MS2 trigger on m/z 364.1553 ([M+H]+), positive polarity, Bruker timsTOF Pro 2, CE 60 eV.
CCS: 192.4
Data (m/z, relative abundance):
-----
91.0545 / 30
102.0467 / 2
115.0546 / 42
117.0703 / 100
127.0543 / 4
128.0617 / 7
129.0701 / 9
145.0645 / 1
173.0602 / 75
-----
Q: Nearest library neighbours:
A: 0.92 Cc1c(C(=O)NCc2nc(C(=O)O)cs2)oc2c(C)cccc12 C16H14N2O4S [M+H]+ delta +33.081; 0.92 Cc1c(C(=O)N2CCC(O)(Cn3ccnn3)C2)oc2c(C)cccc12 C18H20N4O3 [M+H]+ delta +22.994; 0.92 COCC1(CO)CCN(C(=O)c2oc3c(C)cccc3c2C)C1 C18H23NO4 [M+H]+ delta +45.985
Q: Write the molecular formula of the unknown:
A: C22H21NO4
Q: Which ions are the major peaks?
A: 173.0602 C11H9O2+; 117.0703 C9H9+; 115.0546 C9H7+
Q: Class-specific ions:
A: 91.0545 = benzyl/tropylium
Q: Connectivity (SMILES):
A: Cc1cc2cc(C(=O)N3CC(C(=O)O)C(c4ccccc4)C3)oc2cc1C
